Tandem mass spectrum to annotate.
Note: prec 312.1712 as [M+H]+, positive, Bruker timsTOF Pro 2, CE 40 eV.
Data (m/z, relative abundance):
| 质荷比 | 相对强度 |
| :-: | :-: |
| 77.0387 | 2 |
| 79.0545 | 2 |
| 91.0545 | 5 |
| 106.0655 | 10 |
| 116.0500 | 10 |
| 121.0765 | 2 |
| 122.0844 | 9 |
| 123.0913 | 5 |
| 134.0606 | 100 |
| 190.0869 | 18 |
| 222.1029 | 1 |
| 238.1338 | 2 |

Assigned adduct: [M+H]+. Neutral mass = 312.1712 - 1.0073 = 311.1639 Da.
Mass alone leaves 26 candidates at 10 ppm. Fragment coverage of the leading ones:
C18H21N3O2 +1.8 ppm, 96%
C15H22FN3O3 -1.9 ppm, 95%
C16H26NO3P -3.6 ppm, 89%
C15H25N3O2S -9.1 ppm, 95%
Fragments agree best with C18H21N3O2, which has 10 rings plus double bonds and a +1.8 ppm error.
Peak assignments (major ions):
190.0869 C11H12NO2+, loss of C7H10N2
134.0606 C8H8NO+, loss of C10H14N2O
123.0913 C7H11N2+, loss of C11H11NO2
122.0844 C7H10N2+, loss of C11H12NO2
116.0500 C8H6N+, loss of C10H16N2O2
106.0655 C7H8N+, loss of C11H14N2O2
91.0545 C7H7+, loss of C11H15N3O2
Fragment-to-structure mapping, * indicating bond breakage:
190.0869 *C(=O)c1ccccc1N(C)C(=O)CC
123.0913 *NCc1ccncc1C
122.0844 *NCc1ccncc1C
106.0655 *Cc1ccncc1C
Match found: C18H21N3O2 / CCC(=O)N(C)c1ccccc1C(=O)NCc1ccncc1C
